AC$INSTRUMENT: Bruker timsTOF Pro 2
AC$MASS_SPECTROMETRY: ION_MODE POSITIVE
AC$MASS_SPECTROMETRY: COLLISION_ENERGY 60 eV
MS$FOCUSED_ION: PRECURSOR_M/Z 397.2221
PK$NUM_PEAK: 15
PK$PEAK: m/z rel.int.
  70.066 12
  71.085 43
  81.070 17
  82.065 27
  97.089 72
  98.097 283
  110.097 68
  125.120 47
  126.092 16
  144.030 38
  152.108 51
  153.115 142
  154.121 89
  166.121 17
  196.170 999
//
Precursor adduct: [M+Na]+. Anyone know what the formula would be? C20H30N4O3. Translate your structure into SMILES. CC(C)C(C)C(=O)N1CCCCC1CN(C)C(=O)c1cccc(C(N)=O)n1.
